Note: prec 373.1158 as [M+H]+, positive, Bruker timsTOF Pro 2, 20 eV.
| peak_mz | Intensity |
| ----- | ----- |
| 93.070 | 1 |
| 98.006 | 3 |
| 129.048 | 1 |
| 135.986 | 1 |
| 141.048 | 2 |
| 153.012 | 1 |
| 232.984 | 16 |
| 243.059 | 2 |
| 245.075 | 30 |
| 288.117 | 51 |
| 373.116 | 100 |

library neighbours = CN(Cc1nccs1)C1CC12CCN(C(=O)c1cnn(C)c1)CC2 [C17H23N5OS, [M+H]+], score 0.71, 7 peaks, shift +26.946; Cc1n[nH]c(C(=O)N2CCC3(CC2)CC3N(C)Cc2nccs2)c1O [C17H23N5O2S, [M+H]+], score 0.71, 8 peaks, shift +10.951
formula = C18H20N4OS2
precursor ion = C18H21N4OS2+
groups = amide, tertiary amine, nitrile, piperidine, thiophene, thiazole
smiles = c1(CN(C)C2CC23CCN(C(=O)c2sccc2C#N)CC3)nccs1
name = 2-(1-{methyl[(1,3-thiazol-2-yl)methyl]amino}-6-azaspiro[2.5]octane-6-carbonyl)thiophene-3-carbonitrile
